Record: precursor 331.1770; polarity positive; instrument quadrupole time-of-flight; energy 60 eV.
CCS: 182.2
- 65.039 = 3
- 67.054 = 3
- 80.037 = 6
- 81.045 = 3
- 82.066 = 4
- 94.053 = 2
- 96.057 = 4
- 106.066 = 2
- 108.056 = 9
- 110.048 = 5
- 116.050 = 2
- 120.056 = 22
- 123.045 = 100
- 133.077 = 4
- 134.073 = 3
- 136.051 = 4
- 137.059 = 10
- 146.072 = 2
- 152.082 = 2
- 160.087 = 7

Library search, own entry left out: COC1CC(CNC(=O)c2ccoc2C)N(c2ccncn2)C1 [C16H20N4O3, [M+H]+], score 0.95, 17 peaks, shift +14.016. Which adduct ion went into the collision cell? [M+H]+. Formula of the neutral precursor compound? C17H22N4O3. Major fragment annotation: 160.087 C9H10N3+; 137.059 C8H9O2+; 133.077 C8H9N2+; 123.045 C7H7O2+; 120.056 C6H6N3+; 108.056 C5H6N3+; 96.057 C4H6N3+; 80.037 C4H4N2+. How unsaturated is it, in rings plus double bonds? 9. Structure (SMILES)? COC1CC(CNC(=O)c2c(C)coc2C)N(c2ccncn2)C1.
